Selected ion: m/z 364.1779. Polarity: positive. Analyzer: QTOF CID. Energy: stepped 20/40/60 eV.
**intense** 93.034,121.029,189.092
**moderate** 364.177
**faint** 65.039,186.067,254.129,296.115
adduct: [M+H]+
formula: C20H21N5O2
groups: amide; benzene ring; pyrazole
name: 3-(cyclopentyloxy)-N-[1-(6-methylpyridazin-3-yl)-1H-pyrazol-5-yl]benzamide
smiles: Cc1ccc(-n2nccc2NC(=O)c2cccc(OC3CCCC3)c2)nn1
